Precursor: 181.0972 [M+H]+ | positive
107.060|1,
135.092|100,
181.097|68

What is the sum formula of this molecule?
C9H12N2O2
Which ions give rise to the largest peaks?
135.092 C8H11N2+
List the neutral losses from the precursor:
CH2O2 (formic acid (or H2O + CO)) to 135.092
What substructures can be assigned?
carboxylic acid, pyrazole
Deduced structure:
CC(C(=O)O)n1ccc(C2CC2)n1
What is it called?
2-(3-cyclopropyl-1H-pyrazol-1-yl)propanoic acid
Instrument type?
Orbitrap ID-X
CE:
NCE 20
